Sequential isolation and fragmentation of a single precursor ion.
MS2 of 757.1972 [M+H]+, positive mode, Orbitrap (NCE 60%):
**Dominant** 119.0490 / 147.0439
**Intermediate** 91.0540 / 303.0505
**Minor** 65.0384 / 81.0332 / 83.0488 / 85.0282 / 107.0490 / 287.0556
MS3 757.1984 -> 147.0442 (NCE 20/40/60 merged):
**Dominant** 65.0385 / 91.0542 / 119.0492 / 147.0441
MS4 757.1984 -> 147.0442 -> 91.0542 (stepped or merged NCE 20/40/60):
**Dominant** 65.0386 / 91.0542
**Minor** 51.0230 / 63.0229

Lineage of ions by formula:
C36H37O18+ -(C27H30O16)-> C9H7O2+ -(C2O2)-> C7H7+
formula	C36H36O18
smiles	CC1OC(OCC2OC(Oc3c(-c4ccc(O)c(O)c4)oc4cc(O)cc(O)c4c3=O)C(O)C(O)C2OC(=O)C=Cc2ccc(O)cc2)C(O)C(O)C1O
name	Variabiloside E
